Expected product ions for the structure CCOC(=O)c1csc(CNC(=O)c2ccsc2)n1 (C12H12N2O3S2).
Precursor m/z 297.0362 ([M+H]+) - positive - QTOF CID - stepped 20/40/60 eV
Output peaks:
# dominant [> 30 %]
110.9902
# intermediate [5–30 %]
82.9950, 112.9862, 170.0274, 250.9950, 297.0365
# minor [≤ 5 %]
141.9963
